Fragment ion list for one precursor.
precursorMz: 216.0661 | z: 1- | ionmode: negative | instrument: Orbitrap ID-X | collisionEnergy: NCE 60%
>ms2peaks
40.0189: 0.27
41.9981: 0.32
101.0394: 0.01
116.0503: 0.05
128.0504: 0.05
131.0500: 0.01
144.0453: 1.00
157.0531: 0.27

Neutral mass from [M-H]-: 216.0661 + 1.0073 = 217.0734 Da.
5 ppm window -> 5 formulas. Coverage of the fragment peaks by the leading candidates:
C7H12ClN5O +1.6 ppm, 30%
C6H12N5O2P +2.4 ppm, 99%
C12H11NO3 -2.4 ppm, 100%
Top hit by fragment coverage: C12H11NO3 [-2.4 ppm, RDBE 8]
Main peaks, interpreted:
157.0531 C10H7NO-, loss of C2H3O2
144.0453 C9H6NO-, loss of C3H4O2
128.0504 C9H6N-, loss of C3H4O3
116.0503 C8H6N-, loss of C4H4O3
41.9981 CNO-, loss of C11H10O2; cyanate
Confirmed: CC(C(=O)O)n1ccc2ccccc2c1=O (C12H11NO3).
